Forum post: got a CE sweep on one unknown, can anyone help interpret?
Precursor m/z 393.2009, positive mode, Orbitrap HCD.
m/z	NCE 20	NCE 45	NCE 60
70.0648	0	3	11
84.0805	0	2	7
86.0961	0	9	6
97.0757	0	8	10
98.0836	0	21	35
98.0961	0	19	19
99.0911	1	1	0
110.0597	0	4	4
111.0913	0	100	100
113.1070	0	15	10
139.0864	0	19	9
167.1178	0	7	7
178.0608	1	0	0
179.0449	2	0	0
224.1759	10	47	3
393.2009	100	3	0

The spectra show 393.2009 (C19H26N6NaO2+) as the strongest signal at low energy, with 111.0913 (C6H11N2+) taking its place at high energy.
Adduct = [M+Na]+
Fragments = 224.1759 C12H22N3O+; 139.0864 C7H11N2O+; 113.1070 C6H13N2+; 111.0913 C6H11N2+; 98.0961 C6H12N+; 98.0836 C5H10N2+; 70.0648 C4H8N+
Formula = C19H26N6O2
Smiles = O=C(CN1CCN(Cc2nc(-c3ccccn3)no2)CC1)N1CCCCC1
